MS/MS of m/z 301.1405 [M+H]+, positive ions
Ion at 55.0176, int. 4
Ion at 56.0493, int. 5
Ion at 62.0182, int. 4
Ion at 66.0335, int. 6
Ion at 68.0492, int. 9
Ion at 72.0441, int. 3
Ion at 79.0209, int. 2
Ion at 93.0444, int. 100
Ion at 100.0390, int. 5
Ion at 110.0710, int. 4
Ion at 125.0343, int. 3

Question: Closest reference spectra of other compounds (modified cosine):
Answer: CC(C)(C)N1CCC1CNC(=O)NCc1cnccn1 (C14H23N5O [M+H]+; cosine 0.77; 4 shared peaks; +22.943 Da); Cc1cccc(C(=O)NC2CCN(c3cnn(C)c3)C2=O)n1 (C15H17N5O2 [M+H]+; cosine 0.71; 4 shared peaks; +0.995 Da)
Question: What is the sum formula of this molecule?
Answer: C14H16N6O2
Question: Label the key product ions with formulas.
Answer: 100.0390 C4H6NO2+, 93.0444 C5H5N2+, 68.0492 C4H6N+, 66.0335 C4H4N+, 56.0493 C3H6N+
Question: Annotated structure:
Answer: O=C(CCC(=O)NN=Cc1ccc[nH]1)NN=Cc1ccc[nH]1
Question: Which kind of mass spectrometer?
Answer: Orbitrap ID-X
Question: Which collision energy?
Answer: NCE 60%
